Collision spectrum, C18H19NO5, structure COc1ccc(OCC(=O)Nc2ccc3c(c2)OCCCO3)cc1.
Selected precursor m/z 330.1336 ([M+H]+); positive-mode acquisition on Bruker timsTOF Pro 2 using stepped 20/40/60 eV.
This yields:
77.0395 (9), 80.0511 (6), 107.0499 (10), 108.0463 (7), 120.0450 (8), 123.0449 (7), 135.0458 (24), 136.0769 (8), 137.0601 (41), 148.0403 (12), 150.0561 (7), 163.0762 (59), 165.0793 (29), 166.0869 (33), 178.0871 (60), 206.0819 (38), 207.0897 (100), 330.1345 (56)
CCS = 185.4
